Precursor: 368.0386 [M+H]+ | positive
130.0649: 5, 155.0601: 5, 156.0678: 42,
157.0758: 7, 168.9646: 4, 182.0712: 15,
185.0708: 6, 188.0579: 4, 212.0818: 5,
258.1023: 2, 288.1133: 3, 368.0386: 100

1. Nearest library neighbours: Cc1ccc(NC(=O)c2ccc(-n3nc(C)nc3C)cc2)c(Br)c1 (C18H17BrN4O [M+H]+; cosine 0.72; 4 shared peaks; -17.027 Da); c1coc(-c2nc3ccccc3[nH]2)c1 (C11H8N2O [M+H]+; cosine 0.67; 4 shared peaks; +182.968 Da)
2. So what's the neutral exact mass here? 367.0320
3. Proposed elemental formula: C18H14BrN3O
4. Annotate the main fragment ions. 212.0818 C12H10N3O+; 185.0708 C11H9N2O+; 182.0712 C11H8N3+; 168.9646 C7H6Br+; 157.0758 C10H9N2+; 156.0678 C10H8N2+; 155.0601 C10H7N2+
5. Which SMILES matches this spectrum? O=C(NCc1ccccc1Br)c1ccc(-c2cccnc2)nc1
6. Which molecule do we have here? N-[(2-BROMOPHENYL)METHYL]-[2,3'-BIPYRIDINE]-5-CARBOXAMIDE
7. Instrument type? Orbitrap ID-X
8. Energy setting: merged NCE 20/60
